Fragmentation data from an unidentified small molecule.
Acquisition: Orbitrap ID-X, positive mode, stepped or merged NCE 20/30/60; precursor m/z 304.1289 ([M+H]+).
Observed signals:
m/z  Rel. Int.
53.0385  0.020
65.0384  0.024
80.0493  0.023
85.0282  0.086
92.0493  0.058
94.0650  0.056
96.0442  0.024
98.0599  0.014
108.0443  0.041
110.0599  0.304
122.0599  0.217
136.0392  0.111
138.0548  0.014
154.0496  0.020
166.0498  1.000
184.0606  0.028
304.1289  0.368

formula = C15H17N3O4
name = 2,6-DIMETHOXY-N-[(2-METHOXYPYRIDIN-3-YL)METHYL]PYRIDINE-3-CARBOXAMIDE
smiles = COc1ccc(C(=O)NCc2cccnc2OC)c(OC)n1
